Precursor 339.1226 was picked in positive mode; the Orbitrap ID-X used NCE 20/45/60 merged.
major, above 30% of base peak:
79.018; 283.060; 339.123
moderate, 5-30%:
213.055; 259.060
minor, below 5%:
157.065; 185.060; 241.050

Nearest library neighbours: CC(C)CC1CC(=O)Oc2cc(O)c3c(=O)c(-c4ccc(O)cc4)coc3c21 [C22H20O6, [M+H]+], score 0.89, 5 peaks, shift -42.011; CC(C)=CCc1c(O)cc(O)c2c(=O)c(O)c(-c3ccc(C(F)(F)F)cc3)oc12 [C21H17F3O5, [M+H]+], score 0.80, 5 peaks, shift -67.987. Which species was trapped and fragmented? [M+H]+. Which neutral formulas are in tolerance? C20H18O5 (-0.3 ppm), C10H22ClF3N4OS (-0.5 ppm), C15H19ClN4O3 (+2.2 ppm), C13H18N6O3S (-2.3 ppm), C15H27ClO2S2 (+3.6 ppm); 40 CHNOPSFCl formulas within 5 ppm. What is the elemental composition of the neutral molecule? C20H18O5. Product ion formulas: 283.060 C16H11O5+, 213.055 C13H9O3+, 185.060 C12H9O2+. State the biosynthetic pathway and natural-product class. Shikimates and Phenylpropanoids; Isoflavonoids. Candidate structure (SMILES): Oc1cc(O)c2c(=O)c(-c3ccc(O)cc3)coc2c1CC=C(C)C. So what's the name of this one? Lupiwighteone. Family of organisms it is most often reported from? Fabaceae.
